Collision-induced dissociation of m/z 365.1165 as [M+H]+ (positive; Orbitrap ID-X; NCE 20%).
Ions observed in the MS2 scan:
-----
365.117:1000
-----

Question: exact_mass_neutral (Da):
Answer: 364.1102
Question: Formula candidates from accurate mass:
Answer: C10H23ClF2N6S2 (+2.8 ppm), C17H18ClFN4O2 (-2.8 ppm), C14H27ClF2O2S2 (-4.6 ppm), C19H22Cl2N2O (-4.7 ppm); 65 CHNOPSFCl formulas within 5 ppm
Question: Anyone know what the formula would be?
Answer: C17H18ClFN4O2
Question: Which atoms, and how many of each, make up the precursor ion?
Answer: C17H19ClFN4O2+
